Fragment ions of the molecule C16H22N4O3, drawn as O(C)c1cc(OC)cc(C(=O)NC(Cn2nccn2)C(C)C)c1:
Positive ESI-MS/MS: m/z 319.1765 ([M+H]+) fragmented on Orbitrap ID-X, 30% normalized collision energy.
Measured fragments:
large (over 30%): 165.0546 [C9H9O3+] | medium (5 to 30%): 155.0701	250.1438 [C14H20NO3+] | small (up to 5%): 70.0399 [C2H4N3+]
